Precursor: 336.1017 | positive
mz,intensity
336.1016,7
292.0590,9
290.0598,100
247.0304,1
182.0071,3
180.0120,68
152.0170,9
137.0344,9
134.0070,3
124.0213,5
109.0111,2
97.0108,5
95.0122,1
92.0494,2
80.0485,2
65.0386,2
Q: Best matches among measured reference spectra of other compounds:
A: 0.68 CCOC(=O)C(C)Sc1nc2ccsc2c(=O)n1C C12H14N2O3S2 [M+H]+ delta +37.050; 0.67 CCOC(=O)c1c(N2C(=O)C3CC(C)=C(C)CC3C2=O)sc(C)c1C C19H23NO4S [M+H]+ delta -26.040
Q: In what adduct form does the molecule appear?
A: [M+H]+
Q: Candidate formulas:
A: C15H17N3O4S (+1.3 ppm), C11H17N3O9 (-6.1 ppm), C16H18NO5P (+6.5 ppm); 75 CHNOPSFCl formulas within 10 ppm
Q: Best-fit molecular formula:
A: C15H17N3O4S
Q: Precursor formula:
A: C15H18N3O4S+
Q: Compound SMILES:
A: N(C(=O)c1ccc(=O)n(C)n1)c1sc(C)c(C)c1C(=O)OCC
Q: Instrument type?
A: Bruker timsTOF Pro 2
Q: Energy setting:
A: 20/40/60 eV combined
Q: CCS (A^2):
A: 184.5
